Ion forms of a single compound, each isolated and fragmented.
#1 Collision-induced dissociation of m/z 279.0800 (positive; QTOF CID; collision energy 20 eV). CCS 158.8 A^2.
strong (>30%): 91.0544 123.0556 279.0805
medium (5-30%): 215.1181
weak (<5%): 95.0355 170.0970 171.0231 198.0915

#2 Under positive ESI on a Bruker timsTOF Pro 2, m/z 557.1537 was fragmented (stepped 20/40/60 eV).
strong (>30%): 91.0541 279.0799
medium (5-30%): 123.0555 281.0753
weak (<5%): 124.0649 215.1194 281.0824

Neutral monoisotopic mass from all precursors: 278.0727 from 279.0800 as [M+H]+, 278.0732 from 557.1537 as [2M+H]+.
formula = C13H14N2O3S
fragments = from the [M+H]+ precursor, 171.0231 C6H7N2O2S+, 123.0556 C6H7N2O+, 91.0544 C7H7+
smiles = O=S(=O)(Cc1ccccc1)NCc1ccnc(O)c1
